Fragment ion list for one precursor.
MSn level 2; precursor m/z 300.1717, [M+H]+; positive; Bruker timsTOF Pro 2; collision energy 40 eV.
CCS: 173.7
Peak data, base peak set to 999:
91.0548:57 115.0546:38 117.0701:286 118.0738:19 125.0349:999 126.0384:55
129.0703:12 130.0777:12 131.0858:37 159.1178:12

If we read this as [M+H]+, the neutral should be 300.1717 - 1.0073 = 299.1644 Da.
A 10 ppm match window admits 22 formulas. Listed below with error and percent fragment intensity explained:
C14H22FN3O3 -0.3 ppm, 92%
C8H23FN7O2P +3.1 ppm, 31%
C17H21N3O2 +3.5 ppm, 96%
C14H25N3O2S -7.8 ppm, 92%
Given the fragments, C17H21N3O2 is the most plausible formula (+3.5 ppm; RDBE 9).
Peak-by-peak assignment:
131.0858 C10H11+, loss of C7H11N3O2
125.0349 C5H5N2O2+, loss of C12H17N
117.0701 C9H9+, loss of C8H13N3O2
115.0546 C9H7+, loss of C8H15N3O2
91.0548 C7H7+, loss of C10H15N3O2; benzyl/tropylium
Correct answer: Cn1nc(C(=O)N2CC(c3ccccc3)CC2(C)C)cc1O with formula C17H21N3O2
